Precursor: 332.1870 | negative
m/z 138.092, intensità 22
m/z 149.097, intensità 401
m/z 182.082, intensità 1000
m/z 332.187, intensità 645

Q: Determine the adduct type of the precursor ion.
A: [M-H]-
Q: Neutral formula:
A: C19H27NO4
Q: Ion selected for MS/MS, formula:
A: C19H26NO4-
Q: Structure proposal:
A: CC(C)(C)c1ccc(OCCC(=O)N2CCC(C(=O)O)CC2)cc1
Q: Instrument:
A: Bruker timsTOF Pro 2
Q: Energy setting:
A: 20 eV
Q: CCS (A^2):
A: 192.7
